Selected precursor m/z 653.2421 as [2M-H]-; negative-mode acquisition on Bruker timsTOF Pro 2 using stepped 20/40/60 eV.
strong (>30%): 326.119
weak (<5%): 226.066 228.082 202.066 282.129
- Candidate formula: C14H21N3O4S
- Translate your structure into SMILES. CC(C)Cn1cnc(S(=O)(=O)N2C3CCC2C(C(=O)O)C3)c1
